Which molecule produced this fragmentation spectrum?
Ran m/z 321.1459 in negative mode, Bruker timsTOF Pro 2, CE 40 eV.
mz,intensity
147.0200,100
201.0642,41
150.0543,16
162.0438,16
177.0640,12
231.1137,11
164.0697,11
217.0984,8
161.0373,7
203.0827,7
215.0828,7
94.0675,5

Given [M-H]-, one obtains M = 321.1459 + 1.0073 = 322.1532 Da.
Taking C16H22N2O5 from the 39 candidates at 10 ppm (+0.9 ppm error, RDBE 7).
Reading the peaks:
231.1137 C13H15N2O2-, loss of C3H6O3
217.0984 C12H13N2O2-, loss of C4H8O3
215.0828 C12H11N2O2-, loss of C4H10O3
203.0827 C11H11N2O2-, loss of C5H10O3
162.0438 C8H6N2O2-, loss of C8H15O3
161.0373 C8H5N2O2-, loss of C8H16O3
147.0200 C7H3N2O2-, loss of C9H18O3
94.0675 C6H8N-, loss of C10H13NO5
ID: c1cnc(C(=O)NC2(C(=O)O)CC(OCC)C2(C)C)cc1OC  FORMULA: C16H22N2O5
Stereochemistry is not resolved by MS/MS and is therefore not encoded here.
